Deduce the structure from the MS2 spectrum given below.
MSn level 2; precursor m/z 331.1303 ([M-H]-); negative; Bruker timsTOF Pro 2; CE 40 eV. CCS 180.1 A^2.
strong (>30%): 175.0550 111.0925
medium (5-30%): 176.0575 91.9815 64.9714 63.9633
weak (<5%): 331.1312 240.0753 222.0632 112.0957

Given [M-H]-, one obtains M = 331.1303 + 1.0073 = 332.1376 Da.
formula_candidates=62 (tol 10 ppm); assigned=C15H22F2N2O2S; error=+1.7 ppm; rdbe=5
Which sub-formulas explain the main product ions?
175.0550 C6H11N2O2S-, loss of C9H10F2
111.0925 C6H11N2-, loss of C9H10F2O2S
91.9815 CH2NO2S-, loss of C14H19F2N
64.9714 HO2S-, loss of C15H20F2N2
63.9633 O2S-, loss of C15H21F2N2
Rough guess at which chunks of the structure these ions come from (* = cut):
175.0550 *N1CCC(CNS(*)(=O)=O)CC1
111.0925 *NCC1CCN(*)CC1
Structure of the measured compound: N-{[1-(2,2-difluoroethyl)piperidin-4-yl]methyl}-1-phenylmethanesulfonamide, C15H22F2N2O2S, O=S(=O)(Cc1ccccc1)NCC1CCN(CC(F)F)CC1.
